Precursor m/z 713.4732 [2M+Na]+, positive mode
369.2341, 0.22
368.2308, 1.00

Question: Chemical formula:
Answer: C20H31N3O2
Question: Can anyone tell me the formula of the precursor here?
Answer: C40H62N6NaO4+
Question: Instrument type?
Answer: Bruker timsTOF Pro 2
Question: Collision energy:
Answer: 60 eV
Question: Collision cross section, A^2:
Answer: 280.3
